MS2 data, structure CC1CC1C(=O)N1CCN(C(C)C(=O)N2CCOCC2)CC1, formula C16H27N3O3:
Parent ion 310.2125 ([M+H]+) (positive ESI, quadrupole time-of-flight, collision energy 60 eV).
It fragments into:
m=70.0648;h=8,
m=83.0493;h=100,
m=84.0808;h=20,
m=98.0845;h=10,
m=113.1079;h=99,
m=122.0605;h=14,
m=152.1077;h=19,
m=195.1500;h=7
